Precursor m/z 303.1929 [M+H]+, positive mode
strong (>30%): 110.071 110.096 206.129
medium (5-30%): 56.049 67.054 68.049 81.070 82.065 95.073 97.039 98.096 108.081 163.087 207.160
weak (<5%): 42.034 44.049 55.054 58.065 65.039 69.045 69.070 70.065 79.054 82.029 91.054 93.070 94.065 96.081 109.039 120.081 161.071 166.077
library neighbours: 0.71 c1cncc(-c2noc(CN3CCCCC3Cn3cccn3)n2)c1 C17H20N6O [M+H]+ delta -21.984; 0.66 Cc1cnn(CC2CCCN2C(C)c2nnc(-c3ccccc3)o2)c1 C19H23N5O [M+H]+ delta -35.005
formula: C15H22N6O
precursor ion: C15H23N6O+
rdbe: 8
smiles: Cc1nnc(CN2CCC(COc3ncccn3)CC2)n1C
instrument: Orbitrap ID-X
collision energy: 60% (normalized)
